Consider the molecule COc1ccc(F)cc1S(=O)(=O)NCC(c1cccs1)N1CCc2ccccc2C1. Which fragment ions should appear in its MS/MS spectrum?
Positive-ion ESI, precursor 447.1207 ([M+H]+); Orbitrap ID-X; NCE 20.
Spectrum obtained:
MZ: 124.0209 rel_int: 16
MZ: 125.0288 rel_int: 100
MZ: 132.0801 rel_int: 2
MZ: 134.0958 rel_int: 76
MZ: 140.0159 rel_int: 10
MZ: 314.0313 rel_int: 36
MZ: 447.1206 rel_int: 12
